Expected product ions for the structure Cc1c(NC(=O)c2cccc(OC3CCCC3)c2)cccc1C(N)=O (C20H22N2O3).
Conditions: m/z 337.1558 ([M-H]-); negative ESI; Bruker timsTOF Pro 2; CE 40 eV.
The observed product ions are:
strong (>30%): 267.0755 226.0886 225.0798 92.0264
medium (5-30%): 337.1545 319.1406 269.0942 268.0857 251.0804 250.0749 249.0697 224.0720 208.0783 205.0858 196.0730 175.0526 93.0338
weak (<5%): 294.1465 207.0693 204.1025
